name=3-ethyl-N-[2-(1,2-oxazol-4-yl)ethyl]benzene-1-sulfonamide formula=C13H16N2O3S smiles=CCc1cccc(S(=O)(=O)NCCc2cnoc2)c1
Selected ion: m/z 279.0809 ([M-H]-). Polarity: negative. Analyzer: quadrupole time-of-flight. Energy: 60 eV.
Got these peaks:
TALL	120.0824,105.0585,78.9732 [HNO2S-],79.9809 [H2NO2S-]
MEDIUM	184.0439 [C8H10NO2S-],106.0426,169.0203 [C7H7NO2S-],121.0656,77.9653 [NO2S-],63.9629 [O2S-]
